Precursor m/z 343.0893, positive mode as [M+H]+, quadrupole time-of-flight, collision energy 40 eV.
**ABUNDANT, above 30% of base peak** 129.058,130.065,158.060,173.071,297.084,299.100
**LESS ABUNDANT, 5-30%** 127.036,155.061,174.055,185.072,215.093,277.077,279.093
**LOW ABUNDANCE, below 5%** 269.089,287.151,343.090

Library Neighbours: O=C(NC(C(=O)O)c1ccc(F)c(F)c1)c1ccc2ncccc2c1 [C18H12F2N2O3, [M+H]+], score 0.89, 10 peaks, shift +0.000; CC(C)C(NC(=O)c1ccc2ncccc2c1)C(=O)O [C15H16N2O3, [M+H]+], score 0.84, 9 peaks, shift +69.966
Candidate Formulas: C18H12F2N2O3 (+1.2 ppm), C13H10N8O4 (-1.4 ppm), C26H11F (-7.2 ppm); 102 CHNOPSFCl formulas within 10 ppm
Formula: C18H12F2N2O3
Neutral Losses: CO2 (carbon dioxide) to 299.100; CH2O2 (formic acid (or H2O + CO)) to 297.084
Smiles: c1ccnc2ccc(C(=O)NC(C(=O)O)c3ccc(F)cc3F)cc12
